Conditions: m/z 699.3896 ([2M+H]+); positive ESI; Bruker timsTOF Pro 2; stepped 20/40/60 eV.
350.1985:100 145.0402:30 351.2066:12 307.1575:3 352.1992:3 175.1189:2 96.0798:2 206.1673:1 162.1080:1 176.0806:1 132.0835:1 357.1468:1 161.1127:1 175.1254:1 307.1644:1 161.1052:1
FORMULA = C20H23N5O
PRECURSOR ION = C40H47N10O2+
SMILES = CN(CC1CCN(C)C1c1cccnc1)C(=O)c1ccc2[nH]cnc2c1
